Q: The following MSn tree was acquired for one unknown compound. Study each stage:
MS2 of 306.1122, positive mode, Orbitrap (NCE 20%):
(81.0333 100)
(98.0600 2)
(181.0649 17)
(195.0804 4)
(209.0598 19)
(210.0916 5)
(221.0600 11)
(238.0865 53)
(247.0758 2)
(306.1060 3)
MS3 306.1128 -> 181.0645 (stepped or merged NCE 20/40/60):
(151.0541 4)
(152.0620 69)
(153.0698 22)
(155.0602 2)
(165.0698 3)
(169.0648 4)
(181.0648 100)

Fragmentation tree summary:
C19H16NO3+ -(C6H7NO2)-> C13H9O+
By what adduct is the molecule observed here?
[M+H]+
Chemical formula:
C19H15NO3
Putative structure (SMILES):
c12ccccc1ccc1occ(CC(=O)NCc3ccco3)c12
